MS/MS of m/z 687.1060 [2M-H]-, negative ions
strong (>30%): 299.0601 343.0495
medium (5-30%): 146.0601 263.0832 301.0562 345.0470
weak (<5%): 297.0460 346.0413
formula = C17H13ClN2O4
precursor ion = C34H25Cl2N4O8-
smiles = O=C1CCc2cc(C(=O)Nc3cc(Cl)cc(C(=O)O)c3)ccc2N1
instrument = Bruker timsTOF Pro 2
collision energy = stepped 20/40/60 eV
ccs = 256.4
